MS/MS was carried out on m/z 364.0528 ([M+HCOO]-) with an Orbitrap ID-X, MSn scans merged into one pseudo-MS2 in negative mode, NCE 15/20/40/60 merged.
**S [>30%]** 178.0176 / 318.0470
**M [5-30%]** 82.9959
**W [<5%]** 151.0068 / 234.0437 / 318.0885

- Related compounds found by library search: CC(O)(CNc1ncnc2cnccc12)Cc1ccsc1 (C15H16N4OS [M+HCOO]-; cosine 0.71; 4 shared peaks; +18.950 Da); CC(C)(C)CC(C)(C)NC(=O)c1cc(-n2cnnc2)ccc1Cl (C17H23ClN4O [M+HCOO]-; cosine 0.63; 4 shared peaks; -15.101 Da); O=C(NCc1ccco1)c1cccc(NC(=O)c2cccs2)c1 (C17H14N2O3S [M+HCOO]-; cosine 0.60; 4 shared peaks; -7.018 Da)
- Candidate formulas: C15H14ClN3OS (0.0 ppm), C8H13F4N5S2 (-0.8 ppm), C11H4F3N9 (+1.3 ppm), C11H17Cl2F2NO3 (-2.4 ppm), C8H11ClFN9S (+4.8 ppm); 33 CHNOPSFCl formulas within 5 ppm
- State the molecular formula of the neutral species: C15H14ClN3OS
- Determine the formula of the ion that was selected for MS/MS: C16H15ClN3O3S-
- 2D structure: OC(CCNc1ncnc2ccc(Cl)cc12)c1ccsc1
